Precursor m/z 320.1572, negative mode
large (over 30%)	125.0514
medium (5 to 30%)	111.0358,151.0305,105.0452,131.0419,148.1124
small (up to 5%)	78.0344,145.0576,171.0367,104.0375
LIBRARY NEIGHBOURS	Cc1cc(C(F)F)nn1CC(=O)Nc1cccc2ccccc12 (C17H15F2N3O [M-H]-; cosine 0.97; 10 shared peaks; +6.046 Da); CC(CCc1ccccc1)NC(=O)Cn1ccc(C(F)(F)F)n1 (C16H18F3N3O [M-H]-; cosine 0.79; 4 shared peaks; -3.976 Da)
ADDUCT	[M-H]-
FORMULA	C17H21F2N3O
SMILES	CCC(C)c1ccc(NC(=O)Cn2nc(C(F)F)cc2C)cc1
NAME	N-(4-sec-butylphenyl)-2-[3-(difluoromethyl)-5-methyl-1H-pyrazol-1-yl]acetamide
INSTRUMENT	Orbitrap ID-X
COLLISION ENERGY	NCE 60
